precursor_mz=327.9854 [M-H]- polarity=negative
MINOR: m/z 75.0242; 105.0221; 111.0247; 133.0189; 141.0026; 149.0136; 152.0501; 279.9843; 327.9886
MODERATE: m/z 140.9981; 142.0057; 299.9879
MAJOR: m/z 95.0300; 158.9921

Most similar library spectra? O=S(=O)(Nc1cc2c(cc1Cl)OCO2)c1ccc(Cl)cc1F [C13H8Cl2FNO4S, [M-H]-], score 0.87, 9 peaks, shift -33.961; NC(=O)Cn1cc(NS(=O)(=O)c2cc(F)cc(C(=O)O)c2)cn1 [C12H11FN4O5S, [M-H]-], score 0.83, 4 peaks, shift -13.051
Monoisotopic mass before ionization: 328.9925
Molecular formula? C13H9ClFNO4S
Note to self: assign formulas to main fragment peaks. 299.9879 C12H8ClFNO3S-; 158.9921 C6H4FO2S-; 142.0057 C6H5ClNO-; 105.0221 C6H3NO-; 95.0300 C6H4F-
Functional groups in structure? aniline nitrogen; sulfonamide; benzene ring; aryl fluoride; aryl chloride
Give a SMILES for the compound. O=S(=O)(Nc1cc2c(cc1Cl)OCO2)c1ccccc1F
Any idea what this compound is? N-(6-chloro-1,3-dioxaindan-5-yl)-2-fluorobenzene-1-sulfonamide
Which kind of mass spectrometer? Bruker timsTOF Pro 2
CE: 40 eV
Collision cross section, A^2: 165.5
